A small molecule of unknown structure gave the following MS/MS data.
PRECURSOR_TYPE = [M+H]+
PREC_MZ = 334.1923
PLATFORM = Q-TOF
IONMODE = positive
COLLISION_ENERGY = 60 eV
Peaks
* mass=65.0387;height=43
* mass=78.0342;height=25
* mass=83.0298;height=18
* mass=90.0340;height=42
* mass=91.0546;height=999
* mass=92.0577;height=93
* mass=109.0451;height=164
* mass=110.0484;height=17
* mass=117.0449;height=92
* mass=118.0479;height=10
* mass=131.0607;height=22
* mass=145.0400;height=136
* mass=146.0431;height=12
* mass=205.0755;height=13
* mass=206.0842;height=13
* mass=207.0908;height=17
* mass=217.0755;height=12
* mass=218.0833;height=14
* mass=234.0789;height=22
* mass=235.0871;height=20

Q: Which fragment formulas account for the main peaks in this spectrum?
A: 145.0400 C8H5N2O+; 117.0449 C7H5N2+; 91.0546 C7H7+
Q: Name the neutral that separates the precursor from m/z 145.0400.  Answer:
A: C13H19N
Q: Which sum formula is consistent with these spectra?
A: C21H23N3O
Q: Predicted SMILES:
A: O=C(c1cn2ccccc2n1)N(Cc1ccccc1)C1CCCCC1
